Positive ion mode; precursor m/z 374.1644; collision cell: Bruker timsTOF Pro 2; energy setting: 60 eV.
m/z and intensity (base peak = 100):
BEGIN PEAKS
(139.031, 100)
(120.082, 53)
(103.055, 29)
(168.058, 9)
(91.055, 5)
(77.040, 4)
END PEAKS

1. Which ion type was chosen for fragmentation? [M+H]+
2. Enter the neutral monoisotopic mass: 373.1557
3. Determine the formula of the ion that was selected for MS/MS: C20H25ClN3O2+
4. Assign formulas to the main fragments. 168.058 C9H11ClN+, 139.031 C8H8Cl+, 120.082 C8H10N+, 103.055 C8H7+, 91.055 C7H7+, 77.040 C6H5+
5. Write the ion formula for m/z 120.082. C8H10N+
6. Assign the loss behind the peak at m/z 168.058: C11H14N2O2
7. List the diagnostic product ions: 91.055 = benzyl/tropylium, 77.040 = phenyl
8. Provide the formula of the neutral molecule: C20H24ClN3O2
9. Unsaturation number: 10
10. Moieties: amide; tertiary amine; benzene ring; aryl chloride
11. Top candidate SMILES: N(CCc1ccc(Cl)cc1)C(=O)CN(C)CC(=O)Nc1ccc(C)cc1
